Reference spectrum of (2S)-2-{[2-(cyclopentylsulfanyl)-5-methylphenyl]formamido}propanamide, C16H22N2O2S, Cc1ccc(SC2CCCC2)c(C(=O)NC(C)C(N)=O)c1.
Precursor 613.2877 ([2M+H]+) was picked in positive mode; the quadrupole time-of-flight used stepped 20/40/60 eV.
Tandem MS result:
175.057 (4), 201.074 (66), 219.084 (36), 262.125 (16), 290.121 (100)
Collision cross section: 240.5
